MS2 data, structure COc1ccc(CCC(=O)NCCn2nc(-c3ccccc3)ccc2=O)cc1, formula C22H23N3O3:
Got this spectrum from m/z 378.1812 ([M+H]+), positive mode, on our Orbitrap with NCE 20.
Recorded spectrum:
{mz:121.0648 ab:5 = C8H9O+; mz:199.0865 ab:83 = C12H11N2O+; mz:206.1176 ab:66 = C12H16NO2+; mz:216.1133 ab:100 = C12H14N3O+; mz:378.1809 ab:31 = C22H24N3O3+}
